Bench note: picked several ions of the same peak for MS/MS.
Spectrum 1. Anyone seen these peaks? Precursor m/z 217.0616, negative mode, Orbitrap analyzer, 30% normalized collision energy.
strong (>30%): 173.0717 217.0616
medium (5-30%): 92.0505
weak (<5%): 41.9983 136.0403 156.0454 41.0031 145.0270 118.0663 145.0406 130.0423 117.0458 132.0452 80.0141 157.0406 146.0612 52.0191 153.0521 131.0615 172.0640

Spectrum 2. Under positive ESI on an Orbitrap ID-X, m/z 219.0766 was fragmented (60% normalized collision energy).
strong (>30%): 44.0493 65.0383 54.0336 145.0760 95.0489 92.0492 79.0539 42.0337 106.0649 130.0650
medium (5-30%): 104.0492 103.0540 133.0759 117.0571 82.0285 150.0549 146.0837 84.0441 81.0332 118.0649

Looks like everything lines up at 218.0689 from 217.0616 as [M-H]-, 218.0693 from 219.0766 as [M+H]+ neutral.
Top-ranked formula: C11H10N2O3. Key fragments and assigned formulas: from the [M+H]+ precursor, 145.0760 C9H9N2+, 95.0489 C6H7O+, 92.0492 C6H6N+, 54.0336 C3H4N+, 44.0493 C2H6N+. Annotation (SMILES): O=C(O)c1ccc(N2N=C(C)CC2=O)cc1. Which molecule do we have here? 4-(3-Methyl-5-oxo-4,5-dihydro-1H-pyrazol-1-yl)benzoic acid.
